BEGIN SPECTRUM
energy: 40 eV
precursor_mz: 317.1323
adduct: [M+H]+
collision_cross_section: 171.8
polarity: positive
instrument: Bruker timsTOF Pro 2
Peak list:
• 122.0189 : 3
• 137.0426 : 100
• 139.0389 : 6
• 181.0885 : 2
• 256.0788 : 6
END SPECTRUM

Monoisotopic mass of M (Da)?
316.1245
What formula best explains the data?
C17H20N2O2S
Report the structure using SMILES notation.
CSc1ccc(CNc2cccc(C(=O)NCCO)c2)cc1
